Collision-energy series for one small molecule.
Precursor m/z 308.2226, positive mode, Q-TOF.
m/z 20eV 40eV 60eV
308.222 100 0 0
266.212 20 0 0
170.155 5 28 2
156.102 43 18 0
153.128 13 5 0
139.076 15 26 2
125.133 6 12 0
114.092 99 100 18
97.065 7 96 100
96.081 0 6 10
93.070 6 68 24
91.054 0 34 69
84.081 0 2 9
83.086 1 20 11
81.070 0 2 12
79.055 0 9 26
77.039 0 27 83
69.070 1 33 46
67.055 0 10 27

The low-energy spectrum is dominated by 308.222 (C18H30NO3+), the high-energy spectrum by 97.065 (C6H9O+).
ADDUCT: [M+H-NH3]+
FRAGMENTS: 266.212 C16H28NO2+, 170.155 C10H20NO+, 156.102 C8H14NO2+, 153.128 C10H17O+, 139.076 C8H11O2+, 125.133 C9H17+, 114.092 C6H12NO+, 97.065 C6H9O+
FORMULA: C18H32N2O3
SMILES: CC1(C)CCCC(CC(=O)NC(CC(N)=O)C2CCOCC2)C1
